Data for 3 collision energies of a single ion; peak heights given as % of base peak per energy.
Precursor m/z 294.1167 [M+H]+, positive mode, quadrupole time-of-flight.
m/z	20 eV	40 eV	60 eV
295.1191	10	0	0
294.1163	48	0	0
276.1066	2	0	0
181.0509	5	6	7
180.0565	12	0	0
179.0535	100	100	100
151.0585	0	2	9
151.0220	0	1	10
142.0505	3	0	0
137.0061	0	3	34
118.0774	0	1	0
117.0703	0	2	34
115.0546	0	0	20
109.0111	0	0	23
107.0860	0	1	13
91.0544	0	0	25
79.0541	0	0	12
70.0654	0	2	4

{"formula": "C15H19NO3S", "smiles": "CC1CCc2sc(C(=O)N3CCC(C(=O)O)C3)cc2C1"}
